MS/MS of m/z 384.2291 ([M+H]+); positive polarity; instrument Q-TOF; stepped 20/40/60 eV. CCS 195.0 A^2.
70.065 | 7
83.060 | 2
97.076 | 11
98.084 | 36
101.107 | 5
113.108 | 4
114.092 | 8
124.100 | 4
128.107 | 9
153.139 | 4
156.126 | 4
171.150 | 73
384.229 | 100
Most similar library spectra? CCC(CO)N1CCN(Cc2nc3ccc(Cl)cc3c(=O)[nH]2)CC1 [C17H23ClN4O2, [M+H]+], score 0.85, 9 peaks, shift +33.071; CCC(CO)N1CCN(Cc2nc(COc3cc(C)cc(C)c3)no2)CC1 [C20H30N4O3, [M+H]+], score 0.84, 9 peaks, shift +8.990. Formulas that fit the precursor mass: C22H29N3O3 (+2.4 ppm), C18H33F3NO2P (+4.5 ppm), C15H34N3O6P (+8.6 ppm), C14H30FN5O6 (+9.9 ppm); 48 CHNOPSFCl formulas within 10 ppm. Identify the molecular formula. C22H29N3O3. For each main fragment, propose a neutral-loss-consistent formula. 171.150 C9H19N2O+, 153.139 C9H17N2+, 128.107 C7H14NO+, 114.092 C6H12NO+, 101.107 C5H13N2+, 98.084 C5H10N2+, 97.076 C5H9N2+, 70.065 C4H8N+. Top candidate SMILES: CCC(O)CN1CCN(CC(=O)Nc2ccccc2Oc2ccccc2)CC1.
